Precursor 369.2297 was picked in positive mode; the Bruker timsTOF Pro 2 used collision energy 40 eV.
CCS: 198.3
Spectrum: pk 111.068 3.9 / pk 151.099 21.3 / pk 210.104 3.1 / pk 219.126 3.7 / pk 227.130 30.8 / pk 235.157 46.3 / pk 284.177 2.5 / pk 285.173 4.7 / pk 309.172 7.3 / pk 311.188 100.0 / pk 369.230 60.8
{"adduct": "[M+H]+", "neutral_mass": "368.2212", "formula": "C21H28N4O2", "rdbe": "10", "groups": "aniline nitrogen; benzene ring; morpholine; pyrimidine", "smiles": "C1COCC(Nc2ccnc(N3CC(c4ccccc4C)OCC3C)n2)C1"}
